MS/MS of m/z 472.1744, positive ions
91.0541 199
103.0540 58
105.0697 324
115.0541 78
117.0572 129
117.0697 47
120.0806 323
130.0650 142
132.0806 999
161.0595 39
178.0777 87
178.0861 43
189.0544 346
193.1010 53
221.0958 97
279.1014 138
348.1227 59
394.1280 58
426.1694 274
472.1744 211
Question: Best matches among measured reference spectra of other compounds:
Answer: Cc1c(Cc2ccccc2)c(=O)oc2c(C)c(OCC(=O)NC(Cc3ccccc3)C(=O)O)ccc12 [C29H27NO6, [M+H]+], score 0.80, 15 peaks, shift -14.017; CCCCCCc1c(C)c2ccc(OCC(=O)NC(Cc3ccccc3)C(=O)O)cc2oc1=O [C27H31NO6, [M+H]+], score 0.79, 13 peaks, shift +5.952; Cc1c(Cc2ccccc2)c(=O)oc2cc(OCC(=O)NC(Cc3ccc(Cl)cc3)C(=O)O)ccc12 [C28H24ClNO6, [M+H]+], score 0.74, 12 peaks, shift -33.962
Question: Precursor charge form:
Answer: [M+H]+
Question: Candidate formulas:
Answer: C17H27F2N3O10 (+1.4 ppm), C28H25NO6 (-2.3 ppm), C13H26FN9O7S (+2.4 ppm), C22H29ClF2N3O2P (+3.7 ppm); 128 CHNOPSFCl formulas within 5 ppm
Question: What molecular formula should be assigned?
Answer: C28H25NO6
Question: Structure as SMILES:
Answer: Cc1c(Cc2ccccc2)c(=O)oc2cc(OCC(=O)NC(Cc3ccccc3)C(=O)O)ccc12
Question: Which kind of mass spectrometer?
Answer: Orbitrap ID-X
Question: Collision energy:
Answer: merged NCE 20/30/60
